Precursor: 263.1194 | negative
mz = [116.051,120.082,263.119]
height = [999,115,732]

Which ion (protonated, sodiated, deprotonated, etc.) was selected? [M-H]-. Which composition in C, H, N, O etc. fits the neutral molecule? C17H16N2O. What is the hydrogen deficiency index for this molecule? 11. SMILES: Cc1ccc(NC(=O)c2c[nH]c3ccccc23)c(C)c1. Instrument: Bruker timsTOF Pro 2. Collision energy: stepped 20/40/60 eV. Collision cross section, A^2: 166.3.
